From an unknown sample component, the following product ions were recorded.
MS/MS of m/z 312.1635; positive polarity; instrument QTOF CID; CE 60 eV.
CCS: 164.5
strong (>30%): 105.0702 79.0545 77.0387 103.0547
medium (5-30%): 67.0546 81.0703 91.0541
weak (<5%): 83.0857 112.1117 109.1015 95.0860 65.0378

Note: [M+H-H2O]+ assumed; M = 312.1635 + 17.0033 = 329.1668 Da.
Elemental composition C16H27NO4S (+2.2 ppm, RDBE 4), picked from 34 formulas within 10 ppm.
Key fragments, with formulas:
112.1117 C7H14N+, loss of C9H12O3S
109.1015 C8H13+, loss of C8H13NO3S
105.0702 C8H9+, loss of C8H17NO3S
103.0547 C8H7+, loss of C8H19NO3S
91.0541 C7H7+, loss of C9H19NO3S
83.0857 C6H11+, loss of C10H15NO3S
81.0703 C6H9+, loss of C10H17NO3S
77.0387 C6H5+, loss of C10H21NO3S; phenyl
67.0546 C5H7+, loss of C11H19NO3S
Putative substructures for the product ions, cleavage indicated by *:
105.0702 *c1cc(C)ccc1C
103.0547 *c1cc(C)ccc1C
83.0857 *CC(*)C(C)(C)C
81.0703 *CC(*)C(C)(C)C
It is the C16H27NO4S compound drawn as Cc1ccc(C)c(S(=O)(=O)NC(CO)CC(O)C(C)(C)C)c1.
